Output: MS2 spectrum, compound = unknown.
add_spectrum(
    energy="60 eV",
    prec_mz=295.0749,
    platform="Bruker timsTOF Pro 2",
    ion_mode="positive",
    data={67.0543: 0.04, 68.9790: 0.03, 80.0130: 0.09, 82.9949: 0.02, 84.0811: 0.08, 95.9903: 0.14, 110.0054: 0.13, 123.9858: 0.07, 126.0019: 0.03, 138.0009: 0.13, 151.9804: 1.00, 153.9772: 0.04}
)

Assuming [M+H-CH3OH]+, subtracting the adduct gives 295.0749 + 31.0189 = 326.0938 Da for the neutral.
Neutral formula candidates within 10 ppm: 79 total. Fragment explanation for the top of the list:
C14H18N2O5S +0.6 ppm, 98%
C13H16FN4O3P -1.7 ppm, 96%
C9H19ClN6O3S +3.2 ppm, 98%
C11H16F2N2O7 +3.9 ppm, 96%
Parsimony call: C14H18N2O5S (+0.6 ppm, RDBE 7) beats C9H19ClN6O3S, which covers the fragments equally but needs more heteroatom kinds.
Fragment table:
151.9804 C6H2NO2S+, loss of C7H13NO2
138.0009 C6H4NOS+, loss of C7H11NO3
126.0019 C5H4NOS+, loss of C8H11NO3
123.9858 C5H2NOS+, loss of C8H13NO3
110.0054 C5H4NS+, loss of C8H11NO4
95.9903 C4H2NS+, loss of C9H13NO4
84.0811 C5H10N+, loss of C8H5NO4S; tetrahydropyridinium (piperidine type)
80.0130 C4H2NO+, loss of C9H13NO3S
67.0543 C5H7+, loss of C8H8N2O4S
Which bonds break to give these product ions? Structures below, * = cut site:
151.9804 *C(=O)Nc1ccsc1C(*)=O
95.9903 *Nc1ccsc1*
84.0811 *C1CCCN(*)C1
Compound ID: methyl 3-{[2-(methoxycarbonyl)thiophen-3-yl]carbamoyl}piperidine-1-carboxylate; molecular formula C14H18N2O5S; SMILES C(=O)(OC)N1CCCC(C(=O)Nc2ccsc2C(=O)OC)C1
